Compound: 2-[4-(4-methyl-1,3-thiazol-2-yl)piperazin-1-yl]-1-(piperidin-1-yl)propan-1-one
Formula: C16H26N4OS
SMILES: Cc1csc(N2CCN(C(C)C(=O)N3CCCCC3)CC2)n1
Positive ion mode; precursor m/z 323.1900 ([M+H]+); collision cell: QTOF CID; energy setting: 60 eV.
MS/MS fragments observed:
70.0656  14 C4H8N+
73.0112  20
94.0658  7 C6H8N+
96.0815  14 C6H10N+
100.0224  8 C4H6NS+
114.0380  30
115.0348  11 C4H7N2S+
125.0179  19 C5H5N2S+
139.0331  12 C6H7N2S+
141.0491  100 C6H9N2S+
152.0414  8 C7H8N2S+
167.0647  86 C8H11N2S+
